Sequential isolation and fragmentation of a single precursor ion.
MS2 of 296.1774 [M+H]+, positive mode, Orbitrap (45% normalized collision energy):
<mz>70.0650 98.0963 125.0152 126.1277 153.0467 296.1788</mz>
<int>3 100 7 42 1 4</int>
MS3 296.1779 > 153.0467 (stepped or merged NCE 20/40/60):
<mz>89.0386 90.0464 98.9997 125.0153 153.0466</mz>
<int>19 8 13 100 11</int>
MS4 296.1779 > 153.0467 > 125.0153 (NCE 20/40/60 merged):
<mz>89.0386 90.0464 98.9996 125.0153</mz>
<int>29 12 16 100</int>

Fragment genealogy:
C17H27ClNO+ -(C8H17NO)-> C9H10Cl+ -(C2H4)-> C7H6Cl+
{"formula": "C17H26ClNO", "smiles": "Clc1ccc(CCCOCCCN2CCCCC2)cc1", "name": "Pitolisant"}
